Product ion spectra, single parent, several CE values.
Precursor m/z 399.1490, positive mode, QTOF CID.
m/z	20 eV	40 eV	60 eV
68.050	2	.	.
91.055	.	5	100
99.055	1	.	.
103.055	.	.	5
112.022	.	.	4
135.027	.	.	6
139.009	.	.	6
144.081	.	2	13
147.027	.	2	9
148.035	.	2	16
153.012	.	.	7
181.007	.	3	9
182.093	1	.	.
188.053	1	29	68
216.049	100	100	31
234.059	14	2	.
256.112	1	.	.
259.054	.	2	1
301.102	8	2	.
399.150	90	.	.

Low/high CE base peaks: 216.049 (C12H10NOS+) / 91.055 (C7H7+).
adduct	[M+H]+
formula	C20H22N4O3S
smiles	n1nc(C2CC(O)CN2C(=O)c2sc(Cc3ccccc3)nc2C)oc1CC
